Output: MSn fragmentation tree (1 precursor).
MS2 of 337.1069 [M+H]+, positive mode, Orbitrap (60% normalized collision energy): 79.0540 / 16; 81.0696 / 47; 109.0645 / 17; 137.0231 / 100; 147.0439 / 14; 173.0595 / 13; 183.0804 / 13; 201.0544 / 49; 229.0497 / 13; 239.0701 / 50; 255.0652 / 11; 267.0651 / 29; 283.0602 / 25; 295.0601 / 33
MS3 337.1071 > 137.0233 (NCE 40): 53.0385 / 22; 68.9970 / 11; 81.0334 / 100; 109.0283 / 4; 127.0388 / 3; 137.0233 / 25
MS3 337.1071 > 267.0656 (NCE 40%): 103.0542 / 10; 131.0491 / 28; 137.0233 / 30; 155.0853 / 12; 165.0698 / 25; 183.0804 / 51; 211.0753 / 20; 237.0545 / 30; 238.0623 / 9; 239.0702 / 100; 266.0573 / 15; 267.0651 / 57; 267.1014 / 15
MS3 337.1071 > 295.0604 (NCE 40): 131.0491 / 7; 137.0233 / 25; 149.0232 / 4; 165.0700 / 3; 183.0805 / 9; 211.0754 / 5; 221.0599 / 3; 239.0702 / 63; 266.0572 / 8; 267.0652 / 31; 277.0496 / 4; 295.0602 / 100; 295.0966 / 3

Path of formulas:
C20H17O5+ -(C4H6O)-> C16H11O4+
C20H17O5+ -(C3H6)-> C17H11O5+
FORMULA	C20H16O5
CLASS	Isoflavonoids
NP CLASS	Shikimates and Phenylpropanoids; Isoflavonoids
SMILES	CC1(C)C=Cc2c(ccc(-c3coc4cc(O)ccc4c3=O)c2O)O1
NAME	Glabrone
REPORTED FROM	Glycyrrhiza glabra, Glycyrrhiza uralensis, Glycyrrhiza inflata
